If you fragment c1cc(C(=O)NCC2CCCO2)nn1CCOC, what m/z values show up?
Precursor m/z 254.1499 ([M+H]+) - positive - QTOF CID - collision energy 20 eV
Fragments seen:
dominant, over 30%: 153.067 [C7H9N2O2+] 254.151 [C12H20N3O3+] | intermediate, 5 to 30%: 170.094 [C7H12N3O2+] 236.140 [C12H18N3O2+] 85.065 [C5H9O+]
